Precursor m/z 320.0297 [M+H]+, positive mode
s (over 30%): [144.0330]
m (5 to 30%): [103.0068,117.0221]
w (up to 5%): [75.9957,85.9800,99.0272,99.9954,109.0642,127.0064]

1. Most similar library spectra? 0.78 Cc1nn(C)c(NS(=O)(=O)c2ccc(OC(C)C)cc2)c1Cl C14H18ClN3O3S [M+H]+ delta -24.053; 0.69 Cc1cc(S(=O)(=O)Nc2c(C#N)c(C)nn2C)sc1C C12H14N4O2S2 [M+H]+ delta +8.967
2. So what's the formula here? C11H14ClN3O2S2
3. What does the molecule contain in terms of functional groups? sulfonamide; thiophene; pyrazole; aryl chloride
4. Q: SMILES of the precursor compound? Cc1cc(S(=O)(=O)Nc2c(Cl)c(C)nn2C)sc1C
5. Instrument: Bruker timsTOF Pro 2
6. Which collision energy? 60 eV
7. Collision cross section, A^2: 166.6
